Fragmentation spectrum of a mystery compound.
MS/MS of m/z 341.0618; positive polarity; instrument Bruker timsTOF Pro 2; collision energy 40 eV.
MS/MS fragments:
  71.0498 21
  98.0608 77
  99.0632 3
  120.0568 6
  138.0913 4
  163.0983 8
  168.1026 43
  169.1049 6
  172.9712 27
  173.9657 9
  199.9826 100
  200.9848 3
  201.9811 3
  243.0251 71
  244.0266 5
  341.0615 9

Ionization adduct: [M+H]+
What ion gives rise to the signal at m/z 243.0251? C8H12BrN4+
Seeing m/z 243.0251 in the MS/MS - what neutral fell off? C5H6O2
Anyone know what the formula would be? C13H17BrN4O2
Present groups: amide; aniline nitrogen; piperazine; pyrimidine; aryl bromide
Proposed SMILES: O=C(C1CCCO1)N1CCN(c2ncncc2Br)CC1
